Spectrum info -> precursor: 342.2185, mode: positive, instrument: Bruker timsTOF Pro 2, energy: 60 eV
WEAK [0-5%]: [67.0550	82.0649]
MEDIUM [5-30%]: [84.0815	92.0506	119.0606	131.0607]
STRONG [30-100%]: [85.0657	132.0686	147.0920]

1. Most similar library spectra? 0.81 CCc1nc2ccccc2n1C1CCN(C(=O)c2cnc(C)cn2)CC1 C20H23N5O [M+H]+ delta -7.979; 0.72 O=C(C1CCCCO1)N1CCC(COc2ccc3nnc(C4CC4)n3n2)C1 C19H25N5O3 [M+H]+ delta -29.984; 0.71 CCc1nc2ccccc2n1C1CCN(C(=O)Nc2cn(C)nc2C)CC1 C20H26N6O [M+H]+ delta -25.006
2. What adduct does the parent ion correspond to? [M+H]+
3. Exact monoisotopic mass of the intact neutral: 341.2103
4. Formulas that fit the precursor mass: C20H27N3O2 (+2.6 ppm), C19H32ClNO2 (-2.7 ppm), C10H25F2N9O2 (+3.8 ppm), C14H29F2N3O4 (-4.1 ppm), C13H24FN9O (+7.1 ppm); 29 CHNOPSFCl formulas within 10 ppm
5. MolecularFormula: C20H27N3O2
6. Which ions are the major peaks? 147.0920 C9H11N2+; 132.0686 C8H8N2+; 131.0607 C8H7N2+; 119.0606 C7H7N2+; 92.0506 C6H6N+; 85.0657 C5H9O+; 84.0815 C5H10N+
7. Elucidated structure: CCc1nc2ccccc2n1C1CCN(C(=O)C2OCCC2C)CC1
